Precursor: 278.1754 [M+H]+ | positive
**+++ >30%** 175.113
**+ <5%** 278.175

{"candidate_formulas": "C16H23NO3 (+1.2 ppm), C9H23N7OS (-1.3 ppm), C14H25F2NS (+2.0 ppm), C9H20FN7O2 (+6.8 ppm); 8 CHNOPSFCl formulas within 10 ppm", "formula": "C16H23NO3", "name": "2-ethoxy-N-[(6-methoxy-1,2,3,4-tetrahydronaphthalen-1-yl)methyl]acetamide", "smiles": "CCOCC(=O)NCC1CCCc2cc(OC)ccc21", "instrument": "Bruker timsTOF Pro 2", "collision_energy": "20 eV", "ccs": "165.7"}
